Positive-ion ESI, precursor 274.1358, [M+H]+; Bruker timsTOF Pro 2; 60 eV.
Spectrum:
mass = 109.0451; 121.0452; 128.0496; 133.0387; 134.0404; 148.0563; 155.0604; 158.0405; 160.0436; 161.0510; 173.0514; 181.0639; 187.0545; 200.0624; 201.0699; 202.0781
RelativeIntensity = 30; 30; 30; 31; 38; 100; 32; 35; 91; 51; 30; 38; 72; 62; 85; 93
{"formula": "C15H16FN3O", "smiles": "Cc1cc(F)cc2c(NC(C)CCO)c(C#N)cnc12"}
